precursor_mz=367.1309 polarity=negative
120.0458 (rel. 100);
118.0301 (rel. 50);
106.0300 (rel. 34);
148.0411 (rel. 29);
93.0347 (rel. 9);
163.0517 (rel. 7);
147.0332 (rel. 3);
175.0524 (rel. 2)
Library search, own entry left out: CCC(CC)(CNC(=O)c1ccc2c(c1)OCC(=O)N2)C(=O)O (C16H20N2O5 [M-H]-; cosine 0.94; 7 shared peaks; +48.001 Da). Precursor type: [M-H]-. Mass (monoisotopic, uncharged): 368.1372. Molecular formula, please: C20H20N2O5. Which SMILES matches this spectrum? Cc1cccc(CC(CNC(=O)c2ccc3c(c2)OCC(=O)N3)C(=O)O)c1. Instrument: Bruker timsTOF Pro 2. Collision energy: 60 eV. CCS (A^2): 197.4.
